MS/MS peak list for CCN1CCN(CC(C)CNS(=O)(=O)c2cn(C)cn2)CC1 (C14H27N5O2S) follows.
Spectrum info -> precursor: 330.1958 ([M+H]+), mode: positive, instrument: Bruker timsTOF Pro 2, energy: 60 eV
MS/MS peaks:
{"ions": {"70.0651": 25, "81.0446": 32, "84.0806": 39, "96.0807": 39, "97.0759": 15, "101.0169": 19, "112.0994": 14, "145.0068": 100}}
